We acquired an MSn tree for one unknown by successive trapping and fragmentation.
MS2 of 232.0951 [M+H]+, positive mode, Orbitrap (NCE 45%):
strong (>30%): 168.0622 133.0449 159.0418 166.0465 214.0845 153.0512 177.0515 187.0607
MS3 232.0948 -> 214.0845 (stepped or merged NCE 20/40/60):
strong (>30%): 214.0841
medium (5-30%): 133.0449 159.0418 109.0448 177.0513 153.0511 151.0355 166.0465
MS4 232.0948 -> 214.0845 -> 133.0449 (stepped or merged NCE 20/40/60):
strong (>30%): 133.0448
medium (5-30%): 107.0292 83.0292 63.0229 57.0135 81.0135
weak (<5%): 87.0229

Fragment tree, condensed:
C11H13F3NO+ -(H2O)-> C11H11F3N+ -(C2H5F2N)-> C9H6F+
{"formula": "C11H12F3NO", "name": "Flumexadol", "smiles": "FC(F)(F)c1cccc(C2CNCCO2)c1"}
